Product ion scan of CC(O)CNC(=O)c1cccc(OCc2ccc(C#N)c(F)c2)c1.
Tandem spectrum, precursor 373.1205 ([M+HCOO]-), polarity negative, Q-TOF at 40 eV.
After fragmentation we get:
m/z              intensità (%)    assegnazione
100.018          10               C7H2N-
105.035          39               C7H5O-
120.025          100              C7H3FN-
131.039          14
148.041          59               C8H6NO2-
162.056          34               C9H8NO2-
204.066          8
206.083          45
